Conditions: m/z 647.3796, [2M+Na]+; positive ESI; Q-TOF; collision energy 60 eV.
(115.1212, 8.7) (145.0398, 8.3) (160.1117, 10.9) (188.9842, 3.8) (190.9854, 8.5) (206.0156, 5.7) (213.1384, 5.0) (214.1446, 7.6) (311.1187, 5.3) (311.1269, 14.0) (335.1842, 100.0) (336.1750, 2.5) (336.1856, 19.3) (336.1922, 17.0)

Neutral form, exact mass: 312.1950
Proposed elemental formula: C18H24N4O
Proposed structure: CN(C(=O)Cc1ccn(C)n1)C1CCCN(c2ccccc2)C1
